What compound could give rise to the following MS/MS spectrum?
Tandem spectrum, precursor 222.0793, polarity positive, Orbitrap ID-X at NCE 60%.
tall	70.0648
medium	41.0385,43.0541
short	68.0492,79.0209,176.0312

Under [M+H]+, neutral M equals 222.0793 - 1.0073 = 221.0720 Da.
Neutral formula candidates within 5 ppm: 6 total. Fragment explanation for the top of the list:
C11H12ClN3 +0.2 ppm, 98%
C8H15NO4S -0.7 ppm, 99%
C6H9F2N5O2 -1.8 ppm, 98%
C9H8FN5O +3.3 ppm, 98%
While C8H15NO4S and C11H12ClN3 explain an equal share of the peaks, the assignment goes to C8H15NO4S (-0.7 ppm, RDBE 2).
Interpreting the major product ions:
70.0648 C4H8N+, loss of C4H8O4S; pyrrolinium (proline/pyrrolidine immonium)
43.0541 C3H7+, loss of C5H9NO4S
41.0385 C3H5+, loss of C5H11NO4S
Portions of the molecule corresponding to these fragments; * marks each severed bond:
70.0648 *C1CCCN1*
Solution: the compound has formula C8H15NO4S and SMILES C1(C(=O)O)CCCN1S(=O)(=O)CCC.
